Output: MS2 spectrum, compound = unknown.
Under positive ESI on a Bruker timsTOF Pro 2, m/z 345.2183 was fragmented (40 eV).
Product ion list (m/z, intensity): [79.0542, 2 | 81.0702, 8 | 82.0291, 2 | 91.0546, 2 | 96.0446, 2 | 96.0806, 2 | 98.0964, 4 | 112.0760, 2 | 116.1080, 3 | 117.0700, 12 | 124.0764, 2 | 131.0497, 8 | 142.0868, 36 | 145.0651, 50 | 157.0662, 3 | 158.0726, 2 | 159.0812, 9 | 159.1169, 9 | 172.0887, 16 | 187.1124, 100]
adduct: [M+H]+
precursor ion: C20H29N2O3+
formula: C20H28N2O3
smiles: Cc1c(C(NC(=O)N2CC(C)C(CO)C2)C(C)C)oc2ccccc12
name: (3S,4S)-3-(hydroxymethyl)-4-methyl-N-[2-methyl-1-(3-methyl-1-benzofuran-2-yl)propyl]pyrrolidine-1-carboxamide
